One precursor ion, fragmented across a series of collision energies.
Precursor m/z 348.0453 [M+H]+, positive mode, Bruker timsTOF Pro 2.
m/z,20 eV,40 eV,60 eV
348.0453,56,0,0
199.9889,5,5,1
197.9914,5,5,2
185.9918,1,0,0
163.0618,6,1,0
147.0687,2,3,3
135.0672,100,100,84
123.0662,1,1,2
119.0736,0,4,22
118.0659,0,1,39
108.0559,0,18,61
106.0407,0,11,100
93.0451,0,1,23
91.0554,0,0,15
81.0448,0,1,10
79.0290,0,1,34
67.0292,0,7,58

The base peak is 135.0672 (C6H7N4+) when the collision energy is low and 106.0407 (C5H4N3+) when it is high.
{"fragments": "135.0672 C6H7N4+; 119.0736 C8H9N+; 118.0659 C8H8N+; 108.0559 C5H6N3+; 106.0407 C5H4N3+; 93.0451 C5H5N2+; 91.0554 C7H7+; 79.0290 C4H3N2+", "formula": "C14H14BrN5O", "smiles": "Cc1cc(NC(=O)Cn2nc(C)c(C#N)c2N)ccc1Br"}
